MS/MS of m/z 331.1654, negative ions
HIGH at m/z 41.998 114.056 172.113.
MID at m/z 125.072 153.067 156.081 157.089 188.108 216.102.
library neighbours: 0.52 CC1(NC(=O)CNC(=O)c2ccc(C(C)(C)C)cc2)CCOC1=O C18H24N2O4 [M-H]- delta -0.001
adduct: [M-H]-
neutral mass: 332.1736
formula: C18H24N2O4
groups: carboxylic acid; amide; benzene ring
name: 2-{2-[(4-tert-butylphenyl)formamido]acetamido}-2-cyclopropylacetic acid
smiles: CC(C)(C)c1ccc(C(=O)NCC(=O)NC(C(=O)O)C2CC2)cc1
instrument: Orbitrap ID-X
collision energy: NCE 60
